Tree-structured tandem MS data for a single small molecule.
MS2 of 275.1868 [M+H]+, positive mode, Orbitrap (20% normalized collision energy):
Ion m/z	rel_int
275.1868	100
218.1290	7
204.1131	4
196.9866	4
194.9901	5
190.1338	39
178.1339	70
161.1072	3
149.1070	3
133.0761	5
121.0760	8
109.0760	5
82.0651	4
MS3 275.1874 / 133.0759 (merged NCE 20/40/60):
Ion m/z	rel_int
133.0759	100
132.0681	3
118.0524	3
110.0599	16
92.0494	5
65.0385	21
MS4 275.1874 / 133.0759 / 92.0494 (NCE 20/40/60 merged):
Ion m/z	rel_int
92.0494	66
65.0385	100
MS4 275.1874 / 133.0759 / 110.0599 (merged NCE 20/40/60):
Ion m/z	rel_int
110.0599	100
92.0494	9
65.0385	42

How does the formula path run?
C15H23N4O+, minus C7H14N2O gives C8H9N2+, minus C2H3N gives C6H6N+
Formula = C15H22N4O
Smiles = CN1CCN(c2ncccc2CNC(=O)C2CC2)CC1
